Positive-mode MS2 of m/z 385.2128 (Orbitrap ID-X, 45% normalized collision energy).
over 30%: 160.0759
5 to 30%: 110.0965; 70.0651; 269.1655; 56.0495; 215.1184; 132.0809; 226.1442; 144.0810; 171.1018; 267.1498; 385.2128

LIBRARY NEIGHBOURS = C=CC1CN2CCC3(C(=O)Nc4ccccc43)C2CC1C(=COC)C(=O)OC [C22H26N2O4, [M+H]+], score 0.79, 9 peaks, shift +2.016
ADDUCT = [M+H]+
NEUTRAL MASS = 384.2049
CANDIDATE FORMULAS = C19H29FN2O5 (-1.4 ppm), C22H28N2O4 (+1.6 ppm), C20H30F2N2OS (+2.2 ppm); 31 CHNOPSFCl formulas within 5 ppm
FORMULA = C22H28N2O4
FRAGMENTS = 269.1655 C17H21N2O+; 160.0759 C10H10NO+; 110.0965 C7H12N+; 70.0651 C4H8N+; 56.0495 C3H6N+
CLASS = Organoheterocyclic compounds / Indolizidines
SMILES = CCC1CN2CCC3(C(=O)Nc4ccccc43)C2CC1C(=COC)C(=O)OC
MAIN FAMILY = Rubiaceae
